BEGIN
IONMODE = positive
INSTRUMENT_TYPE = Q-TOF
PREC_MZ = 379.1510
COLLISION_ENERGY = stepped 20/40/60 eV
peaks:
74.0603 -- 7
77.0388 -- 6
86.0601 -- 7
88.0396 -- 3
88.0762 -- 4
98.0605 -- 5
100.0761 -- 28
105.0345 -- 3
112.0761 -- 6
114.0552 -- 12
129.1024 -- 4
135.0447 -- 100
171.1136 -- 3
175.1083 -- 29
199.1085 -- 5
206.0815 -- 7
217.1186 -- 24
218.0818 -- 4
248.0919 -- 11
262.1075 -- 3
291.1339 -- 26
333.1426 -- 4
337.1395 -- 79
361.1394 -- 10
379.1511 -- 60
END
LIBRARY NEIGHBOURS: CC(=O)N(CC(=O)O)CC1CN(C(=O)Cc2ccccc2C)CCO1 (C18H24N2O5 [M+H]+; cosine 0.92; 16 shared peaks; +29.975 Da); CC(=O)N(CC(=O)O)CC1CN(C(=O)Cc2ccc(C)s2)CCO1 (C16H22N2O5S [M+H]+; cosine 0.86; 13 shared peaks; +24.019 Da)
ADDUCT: [M+H]+
NEUTRAL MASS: 378.1427
FORMULA: C18H22N2O7
DIAGNOSTIC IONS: 135.0447 = methylenedioxybenzyl or methoxybenzoyl; 100.0761 = methylene-morpholinium
RDBE: 9
SMILES: CC(=O)N(CC(=O)O)CC1CN(C(=O)Cc2ccc3c(c2)OCO3)CCO1
